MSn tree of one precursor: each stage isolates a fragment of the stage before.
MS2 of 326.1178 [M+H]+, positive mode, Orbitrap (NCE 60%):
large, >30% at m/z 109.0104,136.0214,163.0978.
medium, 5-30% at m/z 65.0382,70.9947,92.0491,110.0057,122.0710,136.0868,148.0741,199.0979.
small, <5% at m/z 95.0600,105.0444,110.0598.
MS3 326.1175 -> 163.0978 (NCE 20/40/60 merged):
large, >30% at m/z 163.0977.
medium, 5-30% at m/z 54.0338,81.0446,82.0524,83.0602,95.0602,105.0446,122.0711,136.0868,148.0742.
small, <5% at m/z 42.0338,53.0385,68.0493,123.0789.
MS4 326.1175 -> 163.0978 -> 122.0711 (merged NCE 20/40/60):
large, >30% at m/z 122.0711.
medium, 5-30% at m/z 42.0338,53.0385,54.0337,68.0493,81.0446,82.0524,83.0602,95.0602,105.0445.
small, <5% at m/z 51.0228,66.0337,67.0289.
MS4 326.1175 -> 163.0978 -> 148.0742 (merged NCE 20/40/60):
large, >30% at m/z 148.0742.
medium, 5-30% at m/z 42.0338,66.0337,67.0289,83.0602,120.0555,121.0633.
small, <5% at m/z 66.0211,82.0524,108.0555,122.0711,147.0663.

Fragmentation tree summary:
C15H16N7S+ -(C7H5N3S)-> C8H11N4+ -(C2H3N)-> C6H8N3+
C15H16N7S+ -(C7H5N3S)-> C8H11N4+ -(CH3)-> C7H8N4+
Candidate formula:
C15H15N7S
Candidate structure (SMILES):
Cc1cc(NCc2cn(-c3cccs3)nn2)n2nc(C)cc2n1
